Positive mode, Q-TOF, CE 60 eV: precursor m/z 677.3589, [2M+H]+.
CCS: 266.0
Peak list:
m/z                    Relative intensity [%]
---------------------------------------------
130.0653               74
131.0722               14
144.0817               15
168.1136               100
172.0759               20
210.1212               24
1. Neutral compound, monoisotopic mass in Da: 338.1743
2. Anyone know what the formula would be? C19H22N4O2
3. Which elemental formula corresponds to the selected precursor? C38H45N8O4+
4. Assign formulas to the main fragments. 172.0759 C11H10NO+; 168.1136 C8H14N3O+; 130.0653 C9H8N+
5. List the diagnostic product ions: 130.0653 = indolylmethyl (quinolinium)
6. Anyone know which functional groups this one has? amide; benzene ring; indole; pyrrolidine
7. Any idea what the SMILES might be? CCc1nc(C2CCCN2C(=O)CCc2c[nH]c3ccccc23)no1
8. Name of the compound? 1-[2-(5-ethyl-1,2,4-oxadiazol-3-yl)pyrrolidin-1-yl]-3-(1H-indol-3-yl)propan-1-one
